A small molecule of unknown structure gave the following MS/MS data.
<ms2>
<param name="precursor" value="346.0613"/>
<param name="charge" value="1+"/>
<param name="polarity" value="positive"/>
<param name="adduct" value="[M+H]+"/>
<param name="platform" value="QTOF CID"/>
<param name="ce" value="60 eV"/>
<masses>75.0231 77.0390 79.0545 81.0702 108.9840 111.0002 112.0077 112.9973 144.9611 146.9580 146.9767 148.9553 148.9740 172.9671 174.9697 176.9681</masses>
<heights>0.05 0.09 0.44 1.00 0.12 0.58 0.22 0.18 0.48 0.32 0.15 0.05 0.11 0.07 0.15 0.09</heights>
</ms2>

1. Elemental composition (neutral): C15H17Cl2NO4
2. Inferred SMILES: O=C(COc1cc(Cl)ccc1Cl)NC1CCC(C(=O)O)CC1
